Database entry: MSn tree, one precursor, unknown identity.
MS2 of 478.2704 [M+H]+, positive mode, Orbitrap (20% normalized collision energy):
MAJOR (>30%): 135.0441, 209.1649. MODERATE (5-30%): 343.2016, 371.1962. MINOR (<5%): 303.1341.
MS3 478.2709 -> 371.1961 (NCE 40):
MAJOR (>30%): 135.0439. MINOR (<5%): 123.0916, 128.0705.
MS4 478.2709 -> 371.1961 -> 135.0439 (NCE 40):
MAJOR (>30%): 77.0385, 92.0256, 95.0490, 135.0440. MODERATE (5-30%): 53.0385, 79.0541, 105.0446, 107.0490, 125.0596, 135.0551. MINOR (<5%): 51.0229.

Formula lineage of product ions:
C28H36N3O4+ -(C7H9N)-> C21H27N2O4+ -(C13H20N2O2)-> C8H7O2+
1. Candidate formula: C28H35N3O4
2. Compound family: Benzenoids > Benzene and substituted derivatives > Benzoic acids and derivatives
3. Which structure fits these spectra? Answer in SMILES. COc1ccc(C(=O)N(C2CCCC2)C2(C(=O)NCc3ccccc3)CCN(C(C)=O)CC2)cc1
4. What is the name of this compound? 1-ACETYL-N-BENZYL-4-(N-CYCLOPENTYL4-METHOXYBENZAMIDO)PIPERIDINE-4-CARBOXAMIDE
